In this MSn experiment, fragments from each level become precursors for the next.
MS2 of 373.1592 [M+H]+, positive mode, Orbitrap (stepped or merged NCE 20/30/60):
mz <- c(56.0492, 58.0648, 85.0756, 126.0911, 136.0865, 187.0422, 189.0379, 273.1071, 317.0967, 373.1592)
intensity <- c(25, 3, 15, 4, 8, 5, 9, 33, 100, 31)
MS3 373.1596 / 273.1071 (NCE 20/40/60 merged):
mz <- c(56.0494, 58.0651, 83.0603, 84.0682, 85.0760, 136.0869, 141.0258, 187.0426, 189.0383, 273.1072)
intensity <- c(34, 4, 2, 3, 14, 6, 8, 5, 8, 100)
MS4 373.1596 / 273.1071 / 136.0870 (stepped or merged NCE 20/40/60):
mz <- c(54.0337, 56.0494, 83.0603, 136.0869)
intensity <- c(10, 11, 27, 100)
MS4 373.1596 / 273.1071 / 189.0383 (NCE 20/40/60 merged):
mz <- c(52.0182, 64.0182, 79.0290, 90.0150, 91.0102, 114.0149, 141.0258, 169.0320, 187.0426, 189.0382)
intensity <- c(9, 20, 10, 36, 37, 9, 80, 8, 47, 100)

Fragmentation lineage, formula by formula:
C15H20F3N6O2+, minus C5H8O2 gives C10H12F3N6+, minus C4H8N2 gives C6H4F3N4+
What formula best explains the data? C15H19F3N6O2
Putative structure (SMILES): CC(C)(C)OC(=O)N1CCN(c2ccc3nnc(C(F)(F)F)n3n2)CC1
